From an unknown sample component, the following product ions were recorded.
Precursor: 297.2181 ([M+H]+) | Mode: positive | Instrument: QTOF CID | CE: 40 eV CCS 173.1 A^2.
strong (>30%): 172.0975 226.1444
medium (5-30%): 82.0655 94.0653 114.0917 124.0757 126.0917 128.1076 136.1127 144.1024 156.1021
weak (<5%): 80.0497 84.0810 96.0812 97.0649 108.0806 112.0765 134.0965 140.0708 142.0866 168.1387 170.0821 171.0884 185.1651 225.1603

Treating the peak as [M+H]+ leaves a neutral of 297.2181 - 1.0073 = 296.2108 Da.
Candidates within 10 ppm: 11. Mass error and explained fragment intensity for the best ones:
C9H28N8OS +0.5 ppm, 63%
C16H28N2O3 +2.8 ppm, 99%
C14H30F2N2S +3.5 ppm, 50%
C11H29ClN6O +5.7 ppm, 36%
C10H29N6O2P +6.3 ppm, 51%
Fragment-based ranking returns C16H28N2O3; error = +2.8 ppm, RDBE = 4.
Working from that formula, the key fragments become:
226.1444 C12H20NO3+, loss of pyrrolidine (C4H9N)
172.0975 C8H14NO3+, loss of C8H15N
156.1021 C8H14NO2+, loss of C8H15NO
144.1024 C7H14NO2+, loss of C9H15NO
136.1127 C9H14N+, loss of C7H15NO3
124.0757 C7H10NO+, loss of C9H19NO2
114.0917 C6H12NO+, loss of C10H17NO2
94.0653 C6H8N+, loss of C10H21NO3
82.0655 C5H8N+, loss of C11H21NO3
Bond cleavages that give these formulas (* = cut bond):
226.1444 *CC1CC(OC)CN1C(=O)COCC1CC1
156.1021 *CC(=O)N1CC(OC)CC1C*
114.0917 *CC1CC(OC)CN1*
94.0653 *C(*)CN1CCCC1
We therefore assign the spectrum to COC1CC(CN2CCCC2)N(C(=O)COCC2CC2)C1, a compound of formula C16H28N2O3.
